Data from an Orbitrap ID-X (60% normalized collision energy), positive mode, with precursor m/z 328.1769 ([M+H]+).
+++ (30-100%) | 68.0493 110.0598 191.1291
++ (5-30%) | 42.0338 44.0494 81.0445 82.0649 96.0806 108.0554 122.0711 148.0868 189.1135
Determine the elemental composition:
C17H21N5O2
2D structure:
c1(N2CC3CN(C(=O)Cc4c(C)noc4C)CC3C2)cnccn1
